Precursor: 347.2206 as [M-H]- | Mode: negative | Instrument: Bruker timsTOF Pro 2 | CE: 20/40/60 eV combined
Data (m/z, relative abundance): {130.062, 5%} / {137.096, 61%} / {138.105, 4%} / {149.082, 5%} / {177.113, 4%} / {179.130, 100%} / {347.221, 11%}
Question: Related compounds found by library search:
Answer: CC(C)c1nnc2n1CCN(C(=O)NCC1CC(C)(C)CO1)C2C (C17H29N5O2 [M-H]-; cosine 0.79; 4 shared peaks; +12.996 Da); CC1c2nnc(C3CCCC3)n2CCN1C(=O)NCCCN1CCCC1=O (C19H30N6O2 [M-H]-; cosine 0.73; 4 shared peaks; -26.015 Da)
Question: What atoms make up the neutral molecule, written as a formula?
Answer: C17H28N6O2
Question: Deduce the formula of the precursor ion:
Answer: C17H27N6O2-
Question: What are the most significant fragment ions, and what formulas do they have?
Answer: 179.130 C9H15N4-, 177.113 C9H13N4-, 149.082 C7H9N4-, 138.105 C7H12N3-
Question: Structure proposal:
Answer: C1Cn2c(nnc2C(C)(C)C)CN1C(=O)NC1CCN(C(C)C)C1=O
